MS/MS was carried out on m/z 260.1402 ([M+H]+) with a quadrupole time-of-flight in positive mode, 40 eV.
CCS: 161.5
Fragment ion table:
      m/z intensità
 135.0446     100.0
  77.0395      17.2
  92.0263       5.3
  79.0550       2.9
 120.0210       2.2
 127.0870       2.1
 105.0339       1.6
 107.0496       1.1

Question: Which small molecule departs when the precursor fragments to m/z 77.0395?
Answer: C8H13N3O2
Question: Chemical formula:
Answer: C14H17N3O2
Question: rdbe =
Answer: 8
Question: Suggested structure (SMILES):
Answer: COc1ccccc1-c1nc(C2CCNCC2)no1
